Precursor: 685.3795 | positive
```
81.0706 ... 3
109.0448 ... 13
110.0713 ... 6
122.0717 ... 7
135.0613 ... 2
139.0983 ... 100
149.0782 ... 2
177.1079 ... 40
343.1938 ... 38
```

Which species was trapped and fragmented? [2M+H]+
Neutral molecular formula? C19H23FN4O
Label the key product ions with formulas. 177.1079 C12H14F+, 139.0983 C6H11N4+, 122.0717 C6H8N3+, 110.0713 C5H8N3+, 109.0448 C7H6F+
Output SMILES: O=C(NCc1nncn1C1CC1)C1(c2cccc(F)c2)CCCCC1
Identify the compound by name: N-[(4-cyclopropyl-4H-1,2,4-triazol-3-yl)methyl]-1-(3-fluorophenyl)cyclohexane-1-carboxamide
Instrument: Bruker timsTOF Pro 2
Which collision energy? 60 eV
Collision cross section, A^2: 252.1
